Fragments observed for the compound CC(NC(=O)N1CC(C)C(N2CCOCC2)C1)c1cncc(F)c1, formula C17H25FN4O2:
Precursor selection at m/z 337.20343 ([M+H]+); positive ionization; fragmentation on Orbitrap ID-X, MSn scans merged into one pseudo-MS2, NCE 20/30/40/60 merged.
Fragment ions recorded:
[197.12842, 100] (C10H17N2O2+),
[337.20302, 74] (C17H26FN4O2+),
[100.07557, 56] (C5H10NO+),
[155.08137, 44] (C7H11N2O2+),
[84.08052, 36] (C5H10N+),
[214.15503, 17] (C10H20N3O2+),
[124.05539, 16] (C7H7FN+),
[171.14920, 13] (C9H19N2O+),
[56.04945, 12] (C3H6N+),
[129.10205, 11] (C6H13N2O+),
[112.07545, 10] (C6H10NO+),
[70.06502, 8] (C4H8N+),
[167.06141, 7] (C8H8FN2O+),
[154.12250, 6] (C9H16NO+),
[98.05992, 6] (C5H8NO+),
[86.05978, 6] (C4H8NO+),
[88.07543, 5] (C4H10NO+),
[69.04459, 5] (C3H5N2+),
[67.05399, 4] (C5H7+),
[55.05409, 4] (C4H7+)
